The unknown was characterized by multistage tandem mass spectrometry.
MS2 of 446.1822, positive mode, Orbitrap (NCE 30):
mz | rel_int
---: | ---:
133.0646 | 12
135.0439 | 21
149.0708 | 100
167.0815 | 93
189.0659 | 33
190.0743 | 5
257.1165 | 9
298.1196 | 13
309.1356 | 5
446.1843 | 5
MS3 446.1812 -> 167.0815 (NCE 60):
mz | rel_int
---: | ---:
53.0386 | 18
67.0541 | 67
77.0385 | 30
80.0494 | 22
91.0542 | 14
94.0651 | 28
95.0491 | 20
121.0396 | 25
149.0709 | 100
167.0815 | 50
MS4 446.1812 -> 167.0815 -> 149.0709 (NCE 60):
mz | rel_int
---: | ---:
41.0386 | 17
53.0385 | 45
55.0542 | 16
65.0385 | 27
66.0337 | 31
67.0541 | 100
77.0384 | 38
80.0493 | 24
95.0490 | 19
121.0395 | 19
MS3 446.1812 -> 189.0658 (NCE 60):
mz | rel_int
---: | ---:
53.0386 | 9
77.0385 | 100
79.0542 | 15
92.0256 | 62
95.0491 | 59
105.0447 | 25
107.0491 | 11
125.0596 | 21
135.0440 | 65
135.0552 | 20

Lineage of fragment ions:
C24H24N5O4+ -(C14H15N3O2)-> C10H9N2O2+
Adduct: [M+H]+
Formula: C24H23N5O4
Smiles: COc1ccc(-c2nnc(COc3ccc(NC(=O)c4n[nH]c5c4CCCC5)cc3)o2)cc1
